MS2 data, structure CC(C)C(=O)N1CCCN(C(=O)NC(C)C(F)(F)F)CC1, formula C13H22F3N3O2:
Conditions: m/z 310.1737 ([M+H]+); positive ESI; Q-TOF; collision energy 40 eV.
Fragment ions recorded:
-----
197.129 | 6.6 "C10H17N2O2+"
171.150 | 2.0 "C9H19N2O+"
128.108 | 5.8 "C7H14NO+"
127.087 | 98.7 "C6H11N2O+"
101.108 | 100.0 "C5H13N2+"
99.092 | 18.8 "C5H11N2+"
99.056 | 17.5 "C4H7N2O+"
98.084 | 2.2 "C5H10N2+"
84.082 | 10.8 "C5H10N+"
73.077 | 3.3 "C3H9N2+"
-----
CCS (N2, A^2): 162.3
